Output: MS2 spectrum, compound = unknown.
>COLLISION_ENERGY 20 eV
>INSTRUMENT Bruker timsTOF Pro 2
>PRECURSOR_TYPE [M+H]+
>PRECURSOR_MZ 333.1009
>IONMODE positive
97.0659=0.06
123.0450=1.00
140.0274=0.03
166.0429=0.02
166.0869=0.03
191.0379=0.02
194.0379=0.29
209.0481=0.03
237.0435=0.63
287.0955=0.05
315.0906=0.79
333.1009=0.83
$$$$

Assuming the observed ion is [M+H]+, M is 333.1009 - 1.0073 = 332.0936 Da.
Taking C17H17ClN2O3 from the 82 candidates at 10 ppm (+2.6 ppm error, RDBE 10).
Interpretation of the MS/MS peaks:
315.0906 C17H16ClN2O2+, loss of water (H2O)
287.0955 C16H16ClN2O+, loss of CH2O2
237.0435 C11H10ClN2O2+, loss of C6H8O
209.0481 C10H10ClN2O+, loss of C7H8O2
194.0379 C10H9ClNO+, loss of C7H9NO2
166.0869 C9H12NO2+, loss of C8H6ClNO
140.0274 C7H7ClN+, loss of C10H11NO3
123.0450 C7H7O2+, loss of C10H11ClN2O
97.0659 C6H9O+, loss of C11H9ClN2O2
Interpreted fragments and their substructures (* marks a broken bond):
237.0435 *C(=O)NC1CCN(c2ccccc2Cl)C1=O
209.0481 *NC1CCN(c2ccccc2Cl)C1=O
194.0379 *C1CCN(c2ccccc2Cl)C1=O
166.0869 *CC(*)NC(=O)c1oc(C)cc1C
Correct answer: N(C(=O)c1oc(C)cc1C)C1CCN(c2ccccc2Cl)C1=O with formula C17H17ClN2O3
